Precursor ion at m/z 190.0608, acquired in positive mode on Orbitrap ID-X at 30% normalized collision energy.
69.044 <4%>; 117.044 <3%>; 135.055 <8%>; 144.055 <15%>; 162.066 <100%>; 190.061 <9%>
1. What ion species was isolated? [M+H]+
2. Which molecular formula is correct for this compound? C9H7N3O2
3. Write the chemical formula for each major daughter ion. 162.066 C8H8N3O+; 144.055 C8H6N3+; 69.044 C3H5N2+
4. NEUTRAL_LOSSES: CO (carbon monoxide) to 162.066; CH2O2 (formic acid (or H2O + CO)) to 144.055
5. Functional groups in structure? carboxylic acid; pyridine; pyrazole
6. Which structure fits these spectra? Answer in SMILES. C(=O)(O)c1cccc(-n2cccn2)n1
